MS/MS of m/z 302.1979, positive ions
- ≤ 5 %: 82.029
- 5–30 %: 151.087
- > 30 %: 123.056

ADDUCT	[M+H]+
FORMULA	C16H23N5O
RDBE	8
SMILES	CCn1nc(C)c(C(=O)N2CCCC(c3ncc[nH]3)C2)c1C
INSTRUMENT	Bruker timsTOF Pro 2
COLLISION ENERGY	60 eV
CCS	172.5
